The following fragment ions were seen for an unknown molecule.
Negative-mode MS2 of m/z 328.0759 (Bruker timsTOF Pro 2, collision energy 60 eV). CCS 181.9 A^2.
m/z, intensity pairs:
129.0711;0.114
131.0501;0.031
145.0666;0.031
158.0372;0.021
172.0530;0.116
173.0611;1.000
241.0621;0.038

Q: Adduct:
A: [M-H]-
Q: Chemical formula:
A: C16H15N3O3S
Q: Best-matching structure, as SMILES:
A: CCc1nnc(NC(=O)c2cc(=O)c3cc(C)cc(C)c3o2)s1
